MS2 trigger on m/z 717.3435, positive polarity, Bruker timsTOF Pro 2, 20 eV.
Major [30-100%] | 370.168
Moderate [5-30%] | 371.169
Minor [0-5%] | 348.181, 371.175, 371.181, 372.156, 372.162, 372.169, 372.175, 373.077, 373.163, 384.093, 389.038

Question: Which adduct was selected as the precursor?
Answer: [2M+Na]+
Question: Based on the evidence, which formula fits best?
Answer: C17H25N5OS
